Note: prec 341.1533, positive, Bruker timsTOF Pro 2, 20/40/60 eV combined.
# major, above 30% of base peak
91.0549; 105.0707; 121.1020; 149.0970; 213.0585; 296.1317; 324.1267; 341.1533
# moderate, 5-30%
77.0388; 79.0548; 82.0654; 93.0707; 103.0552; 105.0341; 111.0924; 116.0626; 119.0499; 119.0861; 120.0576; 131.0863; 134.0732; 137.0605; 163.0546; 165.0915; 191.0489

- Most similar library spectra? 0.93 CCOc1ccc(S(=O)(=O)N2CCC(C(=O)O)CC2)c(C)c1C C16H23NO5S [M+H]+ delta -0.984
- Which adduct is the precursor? [M+H]+
- Possible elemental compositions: C16H24N2O4S (+1.0 ppm), C19H21ClN4 (+1.6 ppm), C21H21FO3 (-4.3 ppm), C18H25ClO4 (+5.5 ppm), C13H28N2O4S2 (-8.9 ppm); 57 CHNOPSFCl formulas within 10 ppm
- Which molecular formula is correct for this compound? C16H24N2O4S
- What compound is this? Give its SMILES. CCOc1ccc(S(=O)(=O)N2CCC(C(N)=O)CC2)c(C)c1C
